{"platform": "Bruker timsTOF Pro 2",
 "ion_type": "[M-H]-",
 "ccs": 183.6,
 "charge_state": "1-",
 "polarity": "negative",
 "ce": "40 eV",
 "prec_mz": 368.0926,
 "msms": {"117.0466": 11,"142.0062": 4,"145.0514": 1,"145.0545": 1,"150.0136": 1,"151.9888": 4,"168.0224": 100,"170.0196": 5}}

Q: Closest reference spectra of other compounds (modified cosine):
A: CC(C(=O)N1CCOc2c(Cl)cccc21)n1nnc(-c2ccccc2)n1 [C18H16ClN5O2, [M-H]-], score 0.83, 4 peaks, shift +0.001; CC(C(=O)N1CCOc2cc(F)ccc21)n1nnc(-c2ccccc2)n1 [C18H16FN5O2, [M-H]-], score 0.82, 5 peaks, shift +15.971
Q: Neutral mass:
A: 369.0993
Q: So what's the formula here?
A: C18H16ClN5O2
Q: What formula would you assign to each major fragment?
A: 168.0224 C8H7ClNO-; 142.0062 C6H5ClNO-
Q: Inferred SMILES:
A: CC(C(=O)N1CCOc2ccc(Cl)cc21)n1nnc(-c2ccccc2)n1
Q: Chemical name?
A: 1-(6-chloro-3,4-dihydro-2H-1,4-benzoxazin-4-yl)-2-(5-phenyl-2H-1,2,3,4-tetrazol-2-yl)propan-1-one
